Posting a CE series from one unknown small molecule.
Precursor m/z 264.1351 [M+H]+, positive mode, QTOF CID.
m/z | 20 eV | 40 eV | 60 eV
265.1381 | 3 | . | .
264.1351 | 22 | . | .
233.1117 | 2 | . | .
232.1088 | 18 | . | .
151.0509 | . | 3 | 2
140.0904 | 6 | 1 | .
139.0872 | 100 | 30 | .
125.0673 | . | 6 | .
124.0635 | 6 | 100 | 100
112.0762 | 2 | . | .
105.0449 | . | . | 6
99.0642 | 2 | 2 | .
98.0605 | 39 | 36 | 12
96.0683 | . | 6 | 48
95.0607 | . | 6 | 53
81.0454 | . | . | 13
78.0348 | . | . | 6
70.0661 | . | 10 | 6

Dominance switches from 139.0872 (C7H11N2O+) to 124.0635 (C6H8N2O+) across the collision energy range.
Main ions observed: 232.1088 C12H14N3O2+; 139.0872 C7H11N2O+; 124.0635 C6H8N2O+; 98.0605 C5H8NO+; 96.0683 C5H8N2+; 95.0607 C5H7N2+; 81.0454 C4H5N2+
Molecular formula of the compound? C13H17N3O3
What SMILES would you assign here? COc1ncc(C)cc1NC(=O)C1CCCC(=O)N1
So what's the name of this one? (2R)-N-(2-methoxy-5-methylpyridin-3-yl)-6-oxopiperidine-2-carboxamide
